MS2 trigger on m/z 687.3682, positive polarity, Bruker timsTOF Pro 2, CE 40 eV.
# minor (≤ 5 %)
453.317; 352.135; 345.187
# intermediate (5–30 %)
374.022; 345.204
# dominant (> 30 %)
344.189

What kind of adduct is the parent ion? [2M+H]+. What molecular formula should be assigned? C18H22FN5O.
